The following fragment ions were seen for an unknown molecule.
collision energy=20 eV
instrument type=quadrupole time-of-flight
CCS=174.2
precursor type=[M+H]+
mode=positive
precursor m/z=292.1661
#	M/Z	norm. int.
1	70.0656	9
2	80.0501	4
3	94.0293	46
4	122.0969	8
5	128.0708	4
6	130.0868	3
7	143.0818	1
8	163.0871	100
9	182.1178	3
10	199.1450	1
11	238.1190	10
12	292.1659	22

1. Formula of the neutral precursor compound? C15H21N3O3
2. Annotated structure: O=C(O)CN(CC1CC1)C1CC(NC(=O)c2ccc[nH]2)C1
3. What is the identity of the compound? 2-[(cyclopropylmethyl)[3-(1H-pyrrole-2-amido)cyclobutyl]amino]acetic acid
